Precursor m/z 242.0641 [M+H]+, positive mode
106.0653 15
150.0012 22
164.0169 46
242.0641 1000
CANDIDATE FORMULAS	C6H13ClFN5S (+1.7 ppm), C11H12FNO2S (-1.9 ppm), C14H11NOS (+2.9 ppm), C9H6F3N5 (-2.9 ppm); 5 CHNOPSFCl formulas within 5 ppm
FORMULA	C14H11NOS
CLASS	Benzothiazoles
SMILES	Cc1ccc(-n2sc3ccccc3c2=O)cc1
NAME	PBIT
INSTRUMENT	Orbitrap ID-X
COLLISION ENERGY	20% (normalized)
